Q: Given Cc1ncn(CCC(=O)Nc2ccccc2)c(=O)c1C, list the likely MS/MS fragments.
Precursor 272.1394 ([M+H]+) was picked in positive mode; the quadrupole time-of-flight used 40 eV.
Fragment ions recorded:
peak_mz,Relative,ion
77.0393,35,C6H5+
92.0500,63,C6H6N+
98.0605,10,
120.0449,99,C7H6NO+
120.0813,18,C8H10N+
125.0714,100,C6H9N2O+
148.0762,28,C9H10NO+
179.0822,15,C9H11N2O2+
